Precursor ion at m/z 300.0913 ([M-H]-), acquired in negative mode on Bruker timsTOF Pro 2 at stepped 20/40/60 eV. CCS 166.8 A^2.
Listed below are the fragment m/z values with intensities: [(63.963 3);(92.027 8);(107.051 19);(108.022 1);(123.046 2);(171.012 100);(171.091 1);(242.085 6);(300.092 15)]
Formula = C13H19NO5S
Groups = carboxylic acid, methoxy, sulfonamide, benzene ring
Smiles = COc1cccc(S(=O)(=O)N(CC(=O)O)CC(C)C)c1
